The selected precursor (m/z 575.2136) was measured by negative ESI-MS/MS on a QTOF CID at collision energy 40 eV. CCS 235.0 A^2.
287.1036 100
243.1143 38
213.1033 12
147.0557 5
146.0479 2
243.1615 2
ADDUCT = [2M-H]-
FORMULA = C15H16N2O4
PRECURSOR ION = C30H31N4O8-
FRAGMENTS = 287.1036 C15H15N2O4-, 243.1143 C14H15N2O2-, 213.1033 C13H13N2O-, 147.0557 C8H7N2O-
SMILES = Cc1cccc2nc(N3CC4COCC4(C(=O)O)C3)oc12
